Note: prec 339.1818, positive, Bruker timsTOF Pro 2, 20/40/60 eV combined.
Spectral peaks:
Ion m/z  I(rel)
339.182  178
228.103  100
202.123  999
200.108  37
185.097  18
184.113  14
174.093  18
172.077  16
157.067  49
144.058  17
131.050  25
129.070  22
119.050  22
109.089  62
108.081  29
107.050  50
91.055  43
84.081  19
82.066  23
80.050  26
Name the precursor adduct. [M+H]+
Anyone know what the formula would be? C19H22N4O2
Give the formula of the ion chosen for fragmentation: C19H23N4O2+
Signature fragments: 91.055 = benzyl/tropylium
Propose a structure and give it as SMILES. O=C(NCCc1cn[nH]c1)N1CCCC2(C=Cc3ccccc3O2)C1
What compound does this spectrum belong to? N-[2-(1H-pyrazol-4-yl)ethyl]spiro[chromene-2,3'-piperidine]-1'-carboxamide
